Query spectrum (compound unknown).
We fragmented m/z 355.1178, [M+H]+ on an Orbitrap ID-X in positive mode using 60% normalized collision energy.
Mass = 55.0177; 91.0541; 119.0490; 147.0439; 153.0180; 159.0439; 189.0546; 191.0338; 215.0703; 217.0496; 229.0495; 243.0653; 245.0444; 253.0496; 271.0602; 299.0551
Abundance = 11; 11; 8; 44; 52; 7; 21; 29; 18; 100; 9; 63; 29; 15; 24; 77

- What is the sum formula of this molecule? C20H18O6
- From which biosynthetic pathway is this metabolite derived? Shikimates and Phenylpropanoids; Isoflavonoids
- Functional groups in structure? phenol; benzene ring; prenyl
- Structure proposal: CC(C)=CCc1c(O)ccc(-c2coc3cc(O)cc(O)c3c2=O)c1O
- Name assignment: Licoisoflavone A
- Name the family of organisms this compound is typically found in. Fabaceae
